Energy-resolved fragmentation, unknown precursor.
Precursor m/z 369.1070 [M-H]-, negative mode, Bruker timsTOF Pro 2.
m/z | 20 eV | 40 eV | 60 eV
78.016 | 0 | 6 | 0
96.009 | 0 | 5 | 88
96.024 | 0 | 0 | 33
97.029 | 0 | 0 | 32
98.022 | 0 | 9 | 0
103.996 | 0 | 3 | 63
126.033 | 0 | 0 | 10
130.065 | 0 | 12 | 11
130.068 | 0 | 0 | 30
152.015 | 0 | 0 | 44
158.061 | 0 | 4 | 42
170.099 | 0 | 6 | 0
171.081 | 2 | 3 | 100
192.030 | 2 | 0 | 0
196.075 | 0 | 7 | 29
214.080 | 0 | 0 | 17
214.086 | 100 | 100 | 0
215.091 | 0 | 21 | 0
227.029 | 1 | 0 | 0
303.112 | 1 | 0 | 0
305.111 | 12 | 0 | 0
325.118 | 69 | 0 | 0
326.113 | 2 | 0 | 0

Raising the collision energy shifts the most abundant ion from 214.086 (C13H12NO2-) to 171.081 (C12H11O-).
Fragments: 325.118 C16H16F3N2O2-; 214.086 C13H12NO2-; 196.075 C13H10NO-; 171.081 C12H11O-; 158.061 C10H8NO-; 152.015 C10H2NO-; 130.068 C6H9FNO-; 130.065 C9H8N-
Formula: C17H17F3N2O4
Smiles: O=C(O)C1CN(C(=O)C2CC(=O)N(CC(F)(F)F)C2)Cc2ccccc21
